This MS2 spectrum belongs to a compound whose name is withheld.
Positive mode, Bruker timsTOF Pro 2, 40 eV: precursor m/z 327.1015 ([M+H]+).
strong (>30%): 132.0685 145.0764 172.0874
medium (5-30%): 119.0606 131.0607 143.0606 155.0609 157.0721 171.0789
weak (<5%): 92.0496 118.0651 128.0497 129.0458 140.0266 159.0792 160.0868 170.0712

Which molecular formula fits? C17H15ClN4O. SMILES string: O=C(CNc1ccccc1-n1cccn1)Nc1cccc(Cl)c1.
